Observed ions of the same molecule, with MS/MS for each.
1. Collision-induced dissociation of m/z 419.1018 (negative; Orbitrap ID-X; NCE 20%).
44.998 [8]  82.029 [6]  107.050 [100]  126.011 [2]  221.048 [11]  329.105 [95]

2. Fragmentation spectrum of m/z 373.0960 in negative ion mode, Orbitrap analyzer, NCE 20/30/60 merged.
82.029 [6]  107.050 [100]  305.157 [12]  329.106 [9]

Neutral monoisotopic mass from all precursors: 374.1036 from 419.1018 as [M+HCOO]-; 374.1033 from 373.0960 as [M-H]-.
1. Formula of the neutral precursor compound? C19H19ClN2O4
2. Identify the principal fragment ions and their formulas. from the [M-H]- precursor, 329.106 C18H18ClN2O2-, 107.050 C7H7O-, 82.029 C4H4NO-
3. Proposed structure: Cc1ccccc1OCC(=O)NCC1CN(c2cccc(Cl)c2)C(=O)O1
